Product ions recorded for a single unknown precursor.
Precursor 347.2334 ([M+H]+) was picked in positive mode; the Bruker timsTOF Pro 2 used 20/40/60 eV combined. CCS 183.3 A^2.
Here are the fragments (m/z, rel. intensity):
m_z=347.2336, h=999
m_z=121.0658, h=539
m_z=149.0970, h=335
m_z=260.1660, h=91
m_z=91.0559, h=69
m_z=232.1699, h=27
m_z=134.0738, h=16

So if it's [M+H]+, the molecule itself is 347.2334 - 1.0073 = 346.2261 Da.
My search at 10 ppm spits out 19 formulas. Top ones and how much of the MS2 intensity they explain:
C13H30N8OS -0.6 ppm, 97%
C20H30N2O3 +1.4 ppm, 100%
C14H31N6O2P +4.4 ppm, 100%
C13H27FN8O2 +5.8 ppm, 100%
C16H26N8O +9.1 ppm, 100%
Candidates C20H30N2O3 and C16H26N8O explain the spectrum equally; C20H30N2O3 is correct (+1.4 ppm, RDBE 7).
What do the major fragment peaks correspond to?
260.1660 C16H22NO2+, loss of morpholine (C4H9NO)
149.0970 C10H13O+, loss of C10H18N2O2
121.0658 C8H9O+, loss of C12H22N2O2
91.0559 C7H7+, loss of C13H24N2O3; benzyl/tropylium
Suggested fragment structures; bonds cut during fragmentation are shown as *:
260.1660 *C(=O)C1CCCN(CC(C)c2ccc(OC)cc2)C1
149.0970 *CC(C)c1ccc(OC)cc1
Result: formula C20H30N2O3, SMILES N1(C(=O)C2CCCN(CC(C)c3ccc(OC)cc3)C2)CCOCC1
